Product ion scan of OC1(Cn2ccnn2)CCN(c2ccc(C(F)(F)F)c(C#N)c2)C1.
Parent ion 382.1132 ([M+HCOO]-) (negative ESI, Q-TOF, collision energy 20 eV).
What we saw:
382.112;39 336.108;100 318.095;2 308.075;12 253.059;80 225.028;8 170.022;3 82.029;4 68.025;14
CCS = 180.9
